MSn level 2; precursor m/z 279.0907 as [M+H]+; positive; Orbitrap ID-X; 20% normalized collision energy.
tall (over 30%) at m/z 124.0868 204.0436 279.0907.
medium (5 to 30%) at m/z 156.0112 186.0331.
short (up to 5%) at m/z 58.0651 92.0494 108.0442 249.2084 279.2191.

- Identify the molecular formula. C12H14N4O2S
- Predicted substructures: aniline nitrogen, sulfonamide, benzene ring, pyrimidine
- Best-matching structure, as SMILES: Cc1cc(NS(=O)(=O)c2ccc(N)cc2)nc(C)n1
- Identity: Sulfisomidine
